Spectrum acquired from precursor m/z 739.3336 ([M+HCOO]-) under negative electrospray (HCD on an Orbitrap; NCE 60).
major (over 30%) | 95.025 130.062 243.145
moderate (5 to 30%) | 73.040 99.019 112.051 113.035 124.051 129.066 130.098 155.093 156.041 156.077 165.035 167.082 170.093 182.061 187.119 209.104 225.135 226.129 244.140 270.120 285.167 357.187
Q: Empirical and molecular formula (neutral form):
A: C33H43FN10O6
Q: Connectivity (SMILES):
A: NC(=O)C(Cc1c[nH]c2ccccc12)NC(=O)CNC(=O)C(CCCN=C(N)N)NC(=O)C1CC(O)CN1C(=O)C(N)Cc1ccc(F)cc1
Q: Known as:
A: Nemifitide
